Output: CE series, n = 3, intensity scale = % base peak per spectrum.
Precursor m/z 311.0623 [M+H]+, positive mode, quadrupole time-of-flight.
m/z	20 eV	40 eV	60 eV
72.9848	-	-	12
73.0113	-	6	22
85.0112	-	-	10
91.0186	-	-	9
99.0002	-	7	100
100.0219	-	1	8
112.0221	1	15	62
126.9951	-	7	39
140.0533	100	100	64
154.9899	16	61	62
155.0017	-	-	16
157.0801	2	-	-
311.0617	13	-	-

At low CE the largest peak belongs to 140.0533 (C7H10NS+); by high CE, 99.0002 (C5H4Cl+) is largest.
{"fragments": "154.9899 C7H4ClO2+; 140.0533 C7H10NS+; 126.9951 C6H4ClO+; 112.0221 C5H6NS+; 99.0002 C5H4Cl+", "formula": "C14H15ClN2O2S", "smiles": "CCC(NC(=O)c1ccc(O)c(Cl)c1)c1ncc(C)s1"}
